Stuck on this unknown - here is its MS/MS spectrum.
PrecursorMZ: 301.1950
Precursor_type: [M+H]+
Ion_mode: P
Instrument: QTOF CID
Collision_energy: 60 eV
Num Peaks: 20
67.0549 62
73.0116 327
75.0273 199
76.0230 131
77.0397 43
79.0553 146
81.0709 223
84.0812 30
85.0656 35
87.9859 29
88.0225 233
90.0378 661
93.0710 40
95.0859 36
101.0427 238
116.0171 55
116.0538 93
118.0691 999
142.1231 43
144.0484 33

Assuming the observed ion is [M+H]+, M is 301.1950 - 1.0073 = 300.1877 Da.
At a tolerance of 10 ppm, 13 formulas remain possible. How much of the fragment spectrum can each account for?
C15H28N2O2S +1.9 ppm, 96%
C8H25FN8OS +7.1 ppm, 84%
C15H25FN2O3 +9.3 ppm, 18%
The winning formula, C15H28N2O2S, shows a +1.9 ppm deviation and RDBE 3.
Fragment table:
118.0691 C5H12NS+, loss of C10H17NO2
101.0427 C5H9S+, loss of C10H20N2O2
90.0378 C3H8NS+, loss of C12H21NO2
88.0225 C3H6NS+, loss of C12H23NO2
73.0116 C3H5S+, loss of C12H24N2O2
Each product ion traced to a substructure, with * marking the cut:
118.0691 *N1CCCSCC1
101.0427 *CCCSCC*
Formula C15H28N2O2S - structure CC(C)C1OCCCC1CNC(=O)N1CCCSCC1.
